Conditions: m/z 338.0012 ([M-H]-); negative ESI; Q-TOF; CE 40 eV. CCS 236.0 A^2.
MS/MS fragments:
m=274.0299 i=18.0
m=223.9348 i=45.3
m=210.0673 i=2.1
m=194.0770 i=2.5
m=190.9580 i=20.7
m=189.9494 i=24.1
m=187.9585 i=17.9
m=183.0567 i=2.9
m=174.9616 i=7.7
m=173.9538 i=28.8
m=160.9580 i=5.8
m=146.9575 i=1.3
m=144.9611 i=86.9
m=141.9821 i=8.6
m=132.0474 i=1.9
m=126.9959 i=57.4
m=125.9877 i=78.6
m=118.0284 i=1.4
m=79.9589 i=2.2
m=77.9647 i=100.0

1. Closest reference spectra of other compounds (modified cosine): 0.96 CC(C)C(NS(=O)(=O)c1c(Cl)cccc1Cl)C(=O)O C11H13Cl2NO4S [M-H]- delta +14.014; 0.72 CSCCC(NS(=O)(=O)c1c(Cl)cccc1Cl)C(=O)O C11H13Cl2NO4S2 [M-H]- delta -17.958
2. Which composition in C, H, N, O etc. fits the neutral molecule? C12H15Cl2NO4S
3. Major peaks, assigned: 274.0299 C11H13ClNO3S-, 223.9348 C6H4Cl2NO2S-, 187.9585 C6H3ClNO2S-, 144.9611 C6H3Cl2-, 77.9647 NO2S-
4. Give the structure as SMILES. CC(C)CC(NS(=O)(=O)c1c(Cl)cccc1Cl)C(=O)O
5. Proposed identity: 2-(2,6-dichlorobenzenesulfonamido)-4-methylpentanoic acid
